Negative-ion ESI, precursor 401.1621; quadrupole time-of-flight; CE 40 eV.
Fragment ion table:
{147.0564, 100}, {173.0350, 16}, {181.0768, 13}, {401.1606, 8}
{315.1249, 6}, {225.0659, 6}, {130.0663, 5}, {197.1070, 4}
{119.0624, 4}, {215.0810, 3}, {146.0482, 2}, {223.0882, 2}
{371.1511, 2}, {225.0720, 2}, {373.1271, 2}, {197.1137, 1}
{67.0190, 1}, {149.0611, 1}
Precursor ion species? [M-H]-. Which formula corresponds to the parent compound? C23H22N4O3. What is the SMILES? Cc1ccccc1-n1nccc1C1OCCC1C(=O)Nc1ccc2c(c1)CC(=O)N2.
